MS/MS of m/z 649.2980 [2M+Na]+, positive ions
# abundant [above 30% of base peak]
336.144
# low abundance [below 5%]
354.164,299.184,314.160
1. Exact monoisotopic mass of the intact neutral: 313.1539
2. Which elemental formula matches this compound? C16H19N5O2
3. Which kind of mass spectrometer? Bruker timsTOF Pro 2
4. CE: 20 eV
5. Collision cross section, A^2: 250.4
